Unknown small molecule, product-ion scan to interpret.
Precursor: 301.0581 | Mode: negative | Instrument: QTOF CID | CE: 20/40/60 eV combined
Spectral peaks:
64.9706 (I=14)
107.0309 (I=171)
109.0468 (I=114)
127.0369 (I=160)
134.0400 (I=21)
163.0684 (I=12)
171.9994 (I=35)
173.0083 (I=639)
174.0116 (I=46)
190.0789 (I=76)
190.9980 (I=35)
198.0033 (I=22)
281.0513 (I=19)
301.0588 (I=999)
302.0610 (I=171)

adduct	[M-H]-
formula	C11H12F2N4O2S
smiles	Cc1cc(S(=O)(=O)NCc2nncn2C)c(F)cc1F
name	2,4-difluoro-5-methyl-N-[(4-methyl-4H-1,2,4-triazol-3-yl)methyl]benzene-1-sulfonamide
